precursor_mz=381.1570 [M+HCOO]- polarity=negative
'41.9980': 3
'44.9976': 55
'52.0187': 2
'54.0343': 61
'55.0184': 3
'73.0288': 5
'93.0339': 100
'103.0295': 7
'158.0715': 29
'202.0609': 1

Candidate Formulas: C19H20N4O2 (+0.5 ppm), C14H21ClN8 (+3.1 ppm), C8H23ClF2N8O2 (-3.7 ppm), C18H24O6 (+4.5 ppm); 23 CHNOPSFCl formulas within 5 ppm
Formula: C19H20N4O2
Fragments: 93.0339 C6H5O-, 73.0288 C3H5O2-, 55.0184 C3H3O-, 54.0343 C3H4N-, 41.9980 CNO-
Smiles: CC(Oc1ccccc1)C(=O)NCc1cc(-c2ccncc2)nn1C
Instrument: Orbitrap ID-X
Collision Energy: 60% (normalized)
